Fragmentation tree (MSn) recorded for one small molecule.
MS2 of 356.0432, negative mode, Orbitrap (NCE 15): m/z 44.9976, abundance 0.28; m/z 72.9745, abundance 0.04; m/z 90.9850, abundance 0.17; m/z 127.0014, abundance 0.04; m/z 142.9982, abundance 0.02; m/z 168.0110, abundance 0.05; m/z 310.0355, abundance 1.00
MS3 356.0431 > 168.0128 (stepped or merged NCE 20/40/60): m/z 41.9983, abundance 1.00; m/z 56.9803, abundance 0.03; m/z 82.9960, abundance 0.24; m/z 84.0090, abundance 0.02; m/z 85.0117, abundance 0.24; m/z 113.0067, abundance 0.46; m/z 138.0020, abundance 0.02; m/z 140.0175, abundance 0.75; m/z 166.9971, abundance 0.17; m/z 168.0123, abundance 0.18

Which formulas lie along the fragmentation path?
C15H15FNO4S2- -(C8H9FO2S)-> C7H6NO2S-
ADDUCT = [M+HCOO]-
FORMULA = C14H14FNO2S2
SMILES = O=C(CSc1ccc(F)cc1)NCC(O)c1ccsc1
